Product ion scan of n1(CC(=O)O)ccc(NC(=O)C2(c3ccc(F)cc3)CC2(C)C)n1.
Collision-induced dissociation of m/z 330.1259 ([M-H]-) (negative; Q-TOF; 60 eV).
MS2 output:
mz = 79.0293 81.0339 94.0392 101.0386 108.0198 135.0273
Height = 4 10 4 5 100 4
assignment = [C4H3N2-] - [C4H4N3-] [C8H5-] [C4H2N3O-] -
CCS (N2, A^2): 174.6
